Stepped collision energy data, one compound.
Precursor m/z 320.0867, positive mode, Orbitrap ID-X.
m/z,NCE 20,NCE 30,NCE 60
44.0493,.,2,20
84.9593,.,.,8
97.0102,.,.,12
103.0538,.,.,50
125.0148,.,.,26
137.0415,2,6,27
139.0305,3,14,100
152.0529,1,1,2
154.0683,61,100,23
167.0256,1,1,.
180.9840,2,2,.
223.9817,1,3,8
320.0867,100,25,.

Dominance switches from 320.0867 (C17H19ClNOS+) to 139.0305 (C8H8Cl+) across the collision energy range.
Adduct	[M+H]+
Fragments	154.0683 C8H12NS+; 139.0305 C8H8Cl+; 137.0415 C8H9S+; 125.0148 C7H6Cl+; 103.0538 C8H7+; 97.0102 C5H5S+; 44.0493 C2H6N+
Formula	C17H18ClNOS
Smiles	O=C(CCc1cccc(Cl)c1)N1CCC(c2ccsc2)C1
